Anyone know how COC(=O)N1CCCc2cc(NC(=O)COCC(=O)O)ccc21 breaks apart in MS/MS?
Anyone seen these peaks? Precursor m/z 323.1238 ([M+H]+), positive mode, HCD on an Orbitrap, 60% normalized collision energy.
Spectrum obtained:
(132.0806 7) <C9H10N+>|(147.0915 40) <C9H11N2+>|(159.0915 74) <C10H11N2+>|(160.0996 8) <C10H12N2+>|(187.0500 8) <C10H7N2O2+>|(187.0865 100) <C11H11N2O+>|
(217.0972 12) <C12H13N2O2+>|(219.1128 31) <C12H15N2O2+>
